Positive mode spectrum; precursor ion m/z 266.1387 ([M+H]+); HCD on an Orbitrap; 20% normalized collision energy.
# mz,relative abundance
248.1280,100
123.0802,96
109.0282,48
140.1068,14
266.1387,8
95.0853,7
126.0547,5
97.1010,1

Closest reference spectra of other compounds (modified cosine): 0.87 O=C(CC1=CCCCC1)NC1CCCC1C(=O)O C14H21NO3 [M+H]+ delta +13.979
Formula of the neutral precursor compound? C14H19NO4
Identify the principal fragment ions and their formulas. 248.1280 C14H18NO3+; 140.1068 C8H14NO+; 123.0802 C8H11O+; 109.0282 C6H5O2+; 95.0853 C7H11+
Can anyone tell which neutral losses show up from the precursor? H2O (water) to 248.1280
Proposed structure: Cc1occc1C(=O)NC1CCCCCC1C(=O)O
